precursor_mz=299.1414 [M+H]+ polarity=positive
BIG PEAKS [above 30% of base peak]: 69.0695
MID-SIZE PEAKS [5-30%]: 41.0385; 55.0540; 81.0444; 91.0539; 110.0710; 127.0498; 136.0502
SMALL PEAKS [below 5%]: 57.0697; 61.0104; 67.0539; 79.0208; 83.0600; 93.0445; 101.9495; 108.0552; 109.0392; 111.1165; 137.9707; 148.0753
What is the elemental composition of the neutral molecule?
C14H22N2O3S
Annotate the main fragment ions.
81.0444 C4H5N2+, 69.0695 C5H9+, 61.0104 C2H5S+, 55.0540 C4H7+, 41.0385 C3H5+
Report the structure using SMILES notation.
CC1CC(C)CC(c2nc(C3(S(C)(=O)=O)CC3)no2)C1
Instrument:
Orbitrap ID-X
CE:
NCE 60
